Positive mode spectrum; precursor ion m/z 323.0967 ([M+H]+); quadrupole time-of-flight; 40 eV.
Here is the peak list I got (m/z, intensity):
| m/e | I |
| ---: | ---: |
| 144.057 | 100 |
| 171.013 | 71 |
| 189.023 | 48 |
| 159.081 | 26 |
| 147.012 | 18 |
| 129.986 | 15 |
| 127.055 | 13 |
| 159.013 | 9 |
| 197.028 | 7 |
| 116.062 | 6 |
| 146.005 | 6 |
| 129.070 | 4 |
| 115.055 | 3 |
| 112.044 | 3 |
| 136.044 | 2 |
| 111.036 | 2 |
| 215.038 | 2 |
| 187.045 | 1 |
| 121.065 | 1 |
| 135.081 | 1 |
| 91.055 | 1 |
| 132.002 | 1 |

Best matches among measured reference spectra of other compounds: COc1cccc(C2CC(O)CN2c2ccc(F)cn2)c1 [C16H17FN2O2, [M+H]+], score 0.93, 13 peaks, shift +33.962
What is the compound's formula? C16H16ClFN2O2
Assign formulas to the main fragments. 189.023 C7H7ClFN2O+; 171.013 C7H5ClFN2+; 159.081 C11H11O+; 147.012 C5H5ClFN2+; 129.986 C5H2ClFN+
Suggested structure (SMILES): COc1cccc(C2CC(O)CN2c2ncc(Cl)cc2F)c1
